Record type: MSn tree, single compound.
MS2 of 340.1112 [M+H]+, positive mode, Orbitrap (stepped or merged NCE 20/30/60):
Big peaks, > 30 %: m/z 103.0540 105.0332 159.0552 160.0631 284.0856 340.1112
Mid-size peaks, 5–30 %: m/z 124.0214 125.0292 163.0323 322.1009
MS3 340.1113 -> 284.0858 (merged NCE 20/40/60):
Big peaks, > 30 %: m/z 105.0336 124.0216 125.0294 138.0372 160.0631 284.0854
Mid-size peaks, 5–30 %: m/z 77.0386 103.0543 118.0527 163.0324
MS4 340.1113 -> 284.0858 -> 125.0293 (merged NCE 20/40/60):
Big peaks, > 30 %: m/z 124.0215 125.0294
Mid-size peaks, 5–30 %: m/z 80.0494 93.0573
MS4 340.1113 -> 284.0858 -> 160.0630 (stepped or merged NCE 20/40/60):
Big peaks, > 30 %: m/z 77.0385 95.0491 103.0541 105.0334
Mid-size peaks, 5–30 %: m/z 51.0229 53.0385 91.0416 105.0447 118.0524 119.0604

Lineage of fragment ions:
C18H18N3O2S+ -(C3H4O)-> C15H14N3OS+ -(C9H7N2O)-> C6H7NS+
C18H18N3O2S+ -(C3H4O)-> C15H14N3OS+ -(C6H6NS)-> C9H8N2O+
Empirical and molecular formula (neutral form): C18H17N3O2S
Compound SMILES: CCC(=O)Nc1ccc(SCc2nnc(-c3ccccc3)o2)cc1
What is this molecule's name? N-(4-{[(5-PHENYL-1,3,4-OXADIAZOL-2-YL)METHYL]SULFANYL}PHENYL)PROPANAMIDE
